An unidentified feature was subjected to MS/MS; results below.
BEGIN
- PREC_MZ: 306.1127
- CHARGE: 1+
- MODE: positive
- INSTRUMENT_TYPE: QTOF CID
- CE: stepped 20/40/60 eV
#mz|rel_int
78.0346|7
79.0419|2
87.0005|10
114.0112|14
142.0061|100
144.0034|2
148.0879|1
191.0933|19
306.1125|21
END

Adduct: [M+H]+
Precursor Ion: C14H17ClN5O+
Fragments: 191.0933 C9H11N4O+; 142.0061 C6H5ClNO+; 114.0112 C5H5ClN+
Formula: C14H16ClN5O
Rdbe: 9
Groups: amide, aniline nitrogen, piperazine, aryl chloride
Smiles: Cn1cc(Cl)cc1C(=O)N1CCN(c2cccnn2)CC1
